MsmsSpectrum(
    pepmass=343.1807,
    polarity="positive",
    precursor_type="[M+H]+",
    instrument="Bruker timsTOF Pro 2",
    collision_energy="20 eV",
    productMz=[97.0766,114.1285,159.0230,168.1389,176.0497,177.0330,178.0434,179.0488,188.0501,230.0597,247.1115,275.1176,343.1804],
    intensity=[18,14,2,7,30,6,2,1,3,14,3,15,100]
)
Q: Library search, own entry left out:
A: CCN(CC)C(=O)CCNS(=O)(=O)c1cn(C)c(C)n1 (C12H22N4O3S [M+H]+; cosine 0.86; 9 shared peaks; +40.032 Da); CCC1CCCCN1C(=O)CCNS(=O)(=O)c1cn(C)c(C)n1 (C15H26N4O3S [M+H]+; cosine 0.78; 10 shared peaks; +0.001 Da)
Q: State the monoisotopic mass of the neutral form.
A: 342.1726
Q: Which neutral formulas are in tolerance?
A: C15H23F5N2O (+1.1 ppm), C15H26N4O3S (+2.5 ppm), C11H25F2N6O2P (-3.0 ppm); 44 CHNOPSFCl formulas within 10 ppm
Q: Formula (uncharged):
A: C15H26N4O3S
Q: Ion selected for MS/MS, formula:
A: C15H27N4O3S+
Q: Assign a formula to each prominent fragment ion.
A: 275.1176 C10H19N4O3S+; 230.0597 C8H12N3O3S+; 177.0330 C5H9N2O3S+; 168.1389 C10H18NO+; 114.1285 C7H16N+; 97.0766 C5H9N2+
Q: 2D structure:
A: CCN(C(=O)CCNS(=O)(=O)c1cn(C)c(C)n1)C1CCCC1
